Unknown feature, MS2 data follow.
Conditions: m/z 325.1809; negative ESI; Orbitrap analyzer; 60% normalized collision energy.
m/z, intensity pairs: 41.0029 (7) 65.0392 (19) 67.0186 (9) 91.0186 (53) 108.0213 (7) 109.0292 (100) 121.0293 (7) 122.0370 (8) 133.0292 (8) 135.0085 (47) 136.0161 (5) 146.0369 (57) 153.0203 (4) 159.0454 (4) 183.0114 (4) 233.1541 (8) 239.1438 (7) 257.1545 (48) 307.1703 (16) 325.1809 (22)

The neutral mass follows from [M-H]- as 325.1809 + 1.0073 = 326.1882 Da.
Considering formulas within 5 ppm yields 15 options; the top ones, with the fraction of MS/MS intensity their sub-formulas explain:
C21H26O3 -0.1 ppm, 98%
C15H27N4O2P +3.1 ppm, 82%
C18H27FO4 -3.6 ppm, 85%
C14H23FN6O2 +4.7 ppm, 82%
The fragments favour C21H26O3 (-0.1 ppm; RDBE 9).
Working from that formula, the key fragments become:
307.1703 C21H23O2-, loss of water (H2O)
146.0369 C9H6O2-, loss of C12H19O
135.0085 C7H3O3-, loss of C14H22
109.0292 C6H5O2-, loss of C15H20O
91.0186 C6H3O-, loss of C15H22O2
67.0186 C4H3O-, loss of C17H22O2
65.0392 C5H5-, loss of C16H20O3
Rough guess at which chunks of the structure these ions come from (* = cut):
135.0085 *C(=O)c1c(O)cccc1O
109.0292 *c1c(O)cccc1O
67.0186 *CCCC(*)=O
Verdict: Malabaricone a, formula C21H26O3, SMILES O=C(CCCCCCCCc1ccccc1)c1c(O)cccc1O.
Which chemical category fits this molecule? Organic oxygen compounds > Organooxygen compounds
